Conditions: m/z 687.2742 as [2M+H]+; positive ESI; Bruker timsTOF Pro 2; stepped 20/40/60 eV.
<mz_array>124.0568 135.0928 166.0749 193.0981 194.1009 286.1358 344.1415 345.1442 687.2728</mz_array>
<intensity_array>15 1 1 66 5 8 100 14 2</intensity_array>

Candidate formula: C18H18FN3O3
SMILES: O=C(CO)Nc1cccc(NC2CCN(c3ccccc3F)C2=O)c1
